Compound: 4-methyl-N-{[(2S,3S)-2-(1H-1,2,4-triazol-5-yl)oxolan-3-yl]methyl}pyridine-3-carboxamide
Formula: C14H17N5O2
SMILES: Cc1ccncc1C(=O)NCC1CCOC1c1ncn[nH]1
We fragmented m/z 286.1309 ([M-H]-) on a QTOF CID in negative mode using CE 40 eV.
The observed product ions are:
92.0505|0.11 [C6H6N-]
108.0556|1.00 [C5H6N3-]
120.0554|0.27 [C6H6N3-]
135.0540|0.15
